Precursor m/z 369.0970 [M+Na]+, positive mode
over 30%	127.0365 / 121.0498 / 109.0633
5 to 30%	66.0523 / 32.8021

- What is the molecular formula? C18H19ClN2O3
- Assign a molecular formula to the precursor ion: C18H19ClN2NaO3+
- Major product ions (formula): 121.0498 C5H8NNaO+; 109.0633 C5H10NaO+
- In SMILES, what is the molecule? CC1COC(c2cccc(Cl)c2)CN1C(=O)c1ccn(C)c(=O)c1
- Common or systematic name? 4-[2-(3-chlorophenyl)-5-methylmorpholine-4-carbonyl]-1-methyl-1,2-dihydropyridin-2-one
- Instrument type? Bruker timsTOF Pro 2
- Which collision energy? 60 eV
- CCS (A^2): 183.3
